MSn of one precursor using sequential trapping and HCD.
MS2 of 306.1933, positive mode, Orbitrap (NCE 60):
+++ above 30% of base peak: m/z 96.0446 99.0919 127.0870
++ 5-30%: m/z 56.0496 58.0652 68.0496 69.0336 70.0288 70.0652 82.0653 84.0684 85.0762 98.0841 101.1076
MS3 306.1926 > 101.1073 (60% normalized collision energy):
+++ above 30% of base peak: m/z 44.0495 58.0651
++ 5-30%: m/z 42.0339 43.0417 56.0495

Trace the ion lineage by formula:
C15H24N5O2+ -(C10H11N3O2)-> C5H13N2+
1. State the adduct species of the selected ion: [M+H]+
2. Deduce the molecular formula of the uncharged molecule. C15H23N5O2
3. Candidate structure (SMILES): Cc1ccc(OC2CCN(C(=O)N3CCN(C)CC3)C2)nn1
